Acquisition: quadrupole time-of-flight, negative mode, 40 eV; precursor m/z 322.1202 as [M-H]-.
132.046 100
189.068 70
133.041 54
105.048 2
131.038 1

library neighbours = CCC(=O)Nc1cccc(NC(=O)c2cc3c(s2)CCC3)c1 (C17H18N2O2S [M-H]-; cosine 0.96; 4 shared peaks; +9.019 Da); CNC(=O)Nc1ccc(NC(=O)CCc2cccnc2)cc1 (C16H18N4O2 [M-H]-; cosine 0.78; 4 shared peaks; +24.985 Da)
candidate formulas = C18H17N3O3 (+1.5 ppm), C17H22ClNO3 (-4.2 ppm), C12H18N7O2P (+4.7 ppm), C9H22N7O2PS (-5.7 ppm); 43 CHNOPSFCl formulas within 10 ppm
formula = C18H17N3O3
smiles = CCC(=O)Nc1ccc(NC(=O)c2cc3nc(C)ccc3o2)cc1
